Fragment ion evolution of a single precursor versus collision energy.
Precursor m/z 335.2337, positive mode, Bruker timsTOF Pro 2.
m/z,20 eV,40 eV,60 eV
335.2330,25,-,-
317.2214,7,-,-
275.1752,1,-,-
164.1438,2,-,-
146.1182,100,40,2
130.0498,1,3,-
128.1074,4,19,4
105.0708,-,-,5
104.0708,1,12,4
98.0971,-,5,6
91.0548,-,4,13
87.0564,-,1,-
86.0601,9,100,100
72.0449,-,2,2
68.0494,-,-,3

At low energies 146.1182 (C7H16NO2+) dominates the spectrum; 86.0601 (C4H8NO+) does so at high energies.
Question: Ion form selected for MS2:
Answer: [M+H]+
Question: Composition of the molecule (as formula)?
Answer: C19H30N2O3
Question: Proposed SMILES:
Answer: CC(O)CC1COCCN1C(=O)NCC(C)(C)Cc1ccccc1
